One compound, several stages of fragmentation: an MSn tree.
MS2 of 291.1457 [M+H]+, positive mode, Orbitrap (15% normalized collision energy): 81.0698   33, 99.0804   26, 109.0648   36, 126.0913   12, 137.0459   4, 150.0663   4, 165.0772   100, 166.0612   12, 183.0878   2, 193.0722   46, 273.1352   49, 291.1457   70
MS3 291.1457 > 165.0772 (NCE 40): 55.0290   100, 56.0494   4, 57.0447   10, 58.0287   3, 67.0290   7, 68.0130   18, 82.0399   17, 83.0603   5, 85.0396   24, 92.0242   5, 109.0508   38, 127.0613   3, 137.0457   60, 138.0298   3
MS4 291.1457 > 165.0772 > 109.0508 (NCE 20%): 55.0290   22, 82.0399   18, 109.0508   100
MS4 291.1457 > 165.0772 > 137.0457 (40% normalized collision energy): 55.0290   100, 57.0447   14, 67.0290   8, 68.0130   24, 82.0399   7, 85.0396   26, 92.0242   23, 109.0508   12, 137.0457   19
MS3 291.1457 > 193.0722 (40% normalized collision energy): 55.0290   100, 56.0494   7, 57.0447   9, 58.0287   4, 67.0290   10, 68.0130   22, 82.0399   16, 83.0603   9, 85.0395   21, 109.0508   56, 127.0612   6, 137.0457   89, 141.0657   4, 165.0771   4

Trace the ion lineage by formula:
C14H19N4O3+ -(C7H10O2)-> C7H9N4O+ -(C3H4O)-> C4H5N4+
C14H19N4O3+ -(C7H10O2)-> C7H9N4O+ -(C2H4)-> C5H5N4O+
C14H19N4O3+ -(C6H10O)-> C8H9N4O2+
{"formula": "C14H18N4O3", "smiles": "CCOc1cnc(-c2noc(C3(O)CCCCC3)n2)cn1"}
